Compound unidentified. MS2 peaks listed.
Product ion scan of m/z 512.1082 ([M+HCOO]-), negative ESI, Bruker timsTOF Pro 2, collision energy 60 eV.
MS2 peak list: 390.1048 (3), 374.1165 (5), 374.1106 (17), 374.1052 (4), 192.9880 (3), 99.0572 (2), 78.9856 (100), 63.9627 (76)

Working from [M+HCOO]-: M = 512.1082 - 44.9982 = 467.1100 Da.
Filtering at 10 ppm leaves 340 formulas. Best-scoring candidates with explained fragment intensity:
C17H16F3N9O2S 0.0 ppm, 100%
C19H19F6N3O2S -0.5 ppm, 100%
C13H22ClN9O6S -0.5 ppm, 100%
C19H22FN5O4S2 +0.6 ppm, 100%
C21H26ClN3O3S2 -0.9 ppm, 98%
Fragments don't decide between C21H26ClN3O3S2 and C17H16F3N9O2S here. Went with C21H26ClN3O3S2 (-0.9 ppm, RDBE 10).
Explaining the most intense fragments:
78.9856 CH3O2S-, loss of C21H24ClN3O3S
63.9627 O2S-, loss of C22H27ClN3O3S
The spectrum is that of 2-(4-{[5-(2-chlorophenyl)thiophen-2-yl]methyl}piperazin-1-yl)-N-(1,1-dioxo-1lambda6-thiolan-3-yl)acetamide, C21H26ClN3O3S2, SMILES O=C(CN1CCN(Cc2ccc(-c3ccccc3Cl)s2)CC1)NC1CCS(=O)(=O)C1.
